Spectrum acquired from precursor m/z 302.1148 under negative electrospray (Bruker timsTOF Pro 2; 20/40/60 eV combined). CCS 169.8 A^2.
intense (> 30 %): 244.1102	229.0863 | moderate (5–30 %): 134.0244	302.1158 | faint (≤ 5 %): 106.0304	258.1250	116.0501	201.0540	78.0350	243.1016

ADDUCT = [M-H]-
FORMULA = C15H17N3O4
PRECURSOR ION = C15H16N3O4-
FRAGMENTS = 244.1102 C13H14N3O2-; 134.0244 C7H4NO2-; 106.0304 C6H4NO-
GROUPS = carboxylic acid; amide; benzene ring; pyrazole
SMILES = CCn1ccc(C(=O)N(C)c2ccc(OCC(=O)O)cc2)n1
NAME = 2-[4-(N-methyl-1-ethyl-1H-pyrazole-3-amido)phenoxy]acetic acid
